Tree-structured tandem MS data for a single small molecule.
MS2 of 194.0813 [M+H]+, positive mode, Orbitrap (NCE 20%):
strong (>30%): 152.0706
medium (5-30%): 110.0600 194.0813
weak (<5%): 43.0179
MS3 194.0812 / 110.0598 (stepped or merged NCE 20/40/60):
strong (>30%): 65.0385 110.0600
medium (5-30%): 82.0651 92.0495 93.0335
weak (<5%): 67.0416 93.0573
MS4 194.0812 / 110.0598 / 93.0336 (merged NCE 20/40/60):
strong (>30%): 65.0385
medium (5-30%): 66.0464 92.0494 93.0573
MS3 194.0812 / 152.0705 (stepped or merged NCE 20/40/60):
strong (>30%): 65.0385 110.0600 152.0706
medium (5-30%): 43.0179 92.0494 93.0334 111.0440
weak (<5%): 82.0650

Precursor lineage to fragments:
C10H12NO3+, minus C4H4O2 gives C6H8NO+, minus H3N gives C6H5O+
C10H12NO3+, minus C2H2O gives C8H10NO2+
1. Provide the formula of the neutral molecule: C10H11NO3
2. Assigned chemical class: Benzenoids > Phenol esters
3. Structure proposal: CC(=O)Nc1ccc(OC(C)=O)cc1
4. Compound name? Diacetamate
